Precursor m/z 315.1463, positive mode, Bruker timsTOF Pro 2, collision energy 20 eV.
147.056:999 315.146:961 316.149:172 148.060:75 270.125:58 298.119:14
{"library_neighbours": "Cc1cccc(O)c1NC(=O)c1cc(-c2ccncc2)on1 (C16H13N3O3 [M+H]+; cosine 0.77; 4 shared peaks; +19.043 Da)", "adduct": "[M+H]+", "neutral_mass": "314.1379", "formula": "C16H18N4O3", "rdbe": "10", "smiles": "NC(=O)C1(NC(=O)c2cc(-c3ccncc3)on2)CCCCC1", "name": "N-(1-carbamoylcyclohexyl)-5-(pyridin-4-yl)-1,2-oxazole-3-carboxamide"}
